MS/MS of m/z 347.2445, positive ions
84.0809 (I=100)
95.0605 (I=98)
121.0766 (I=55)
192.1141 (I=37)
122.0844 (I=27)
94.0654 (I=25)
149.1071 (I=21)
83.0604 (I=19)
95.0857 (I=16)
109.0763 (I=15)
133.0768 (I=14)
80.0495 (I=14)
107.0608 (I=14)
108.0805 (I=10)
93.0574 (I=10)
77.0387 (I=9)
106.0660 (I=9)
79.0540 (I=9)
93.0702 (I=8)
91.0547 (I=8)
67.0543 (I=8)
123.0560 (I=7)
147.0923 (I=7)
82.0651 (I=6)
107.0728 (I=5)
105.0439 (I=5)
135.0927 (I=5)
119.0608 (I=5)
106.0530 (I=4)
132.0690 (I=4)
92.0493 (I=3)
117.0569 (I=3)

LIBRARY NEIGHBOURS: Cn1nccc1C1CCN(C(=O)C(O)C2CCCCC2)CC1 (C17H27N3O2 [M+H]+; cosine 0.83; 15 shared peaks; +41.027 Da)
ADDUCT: [M+H]+
FORMULA: C19H30N4O2
PRECURSOR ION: C19H31N4O2+
SMILES: n1(C)nccc1C1CCCCN1C(=O)NC1CCCC12CCOCC2
INSTRUMENT: Bruker timsTOF Pro 2
COLLISION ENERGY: 60 eV
CCS: 179.0
